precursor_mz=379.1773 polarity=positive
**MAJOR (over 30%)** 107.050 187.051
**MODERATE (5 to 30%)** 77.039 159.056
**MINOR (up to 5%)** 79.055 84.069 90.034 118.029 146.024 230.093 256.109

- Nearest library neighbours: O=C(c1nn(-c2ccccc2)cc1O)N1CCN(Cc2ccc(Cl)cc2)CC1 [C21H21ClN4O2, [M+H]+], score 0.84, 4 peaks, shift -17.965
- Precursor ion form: [M+H]+
- Which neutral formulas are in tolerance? C21H22N4O3 (+2.2 ppm), C14H27N4O6P (+8.5 ppm), C13H29ClF2N4O2S (+8.6 ppm), C9H19F5N10O (+9.7 ppm); 88 CHNOPSFCl formulas within 10 ppm
- What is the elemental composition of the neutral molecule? C21H22N4O3
- Characteristic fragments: 77.039 = phenyl
- Suggested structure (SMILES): N1(C(=O)c2cccc(-c3nnc(C)o3)c2)CCN(Cc2cccc(O)c2)CC1
- MS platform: Bruker timsTOF Pro 2
- CE: 40 eV
- CCS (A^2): 193.2
